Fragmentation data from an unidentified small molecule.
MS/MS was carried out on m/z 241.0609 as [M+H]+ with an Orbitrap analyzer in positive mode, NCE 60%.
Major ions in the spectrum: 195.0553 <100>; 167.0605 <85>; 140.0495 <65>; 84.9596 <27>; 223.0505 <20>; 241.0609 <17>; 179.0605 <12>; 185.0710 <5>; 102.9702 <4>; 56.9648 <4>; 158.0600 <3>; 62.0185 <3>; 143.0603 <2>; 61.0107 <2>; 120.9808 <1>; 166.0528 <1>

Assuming [M+H]+, subtracting the adduct gives 241.0609 - 1.0073 = 240.0536 Da for the neutral.
How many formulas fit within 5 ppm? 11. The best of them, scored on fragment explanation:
C13H8N2O3 +0.5 ppm, 87%
C5H10ClFN6O2 -0.6 ppm, 39%
C11H10F2N2S +1.4 ppm, 22%
C7H9N6O2P +4.8 ppm, 45%
m/z 223.0505 fits C13H8N2O3 (as C13H7N2O2+) and rules out C7H9N6O2P.
The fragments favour C13H8N2O3 (+0.5 ppm; RDBE 11).
What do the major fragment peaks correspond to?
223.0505 C13H7N2O2+, loss of water (H2O)
195.0553 C12H7N2O+, loss of formic acid (or H2O + CO) (CH2O2)
179.0605 C12H7N2+, loss of CH2O3
167.0605 C11H7N2+, loss of C2H2O3
Substructures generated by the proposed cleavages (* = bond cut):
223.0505 *C(=O)c1c[nH]c2c(ccc3cccnc32)c1=O
195.0553 *c1c[nH]c2c(ccc3cccnc32)c1=O
These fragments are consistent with 1,4-DPCA, C13H8N2O3 (O=C(O)c1c[nH]c2c(ccc3cccnc32)c1=O).
Class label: Organoheterocyclic compounds > Phenanthrolines
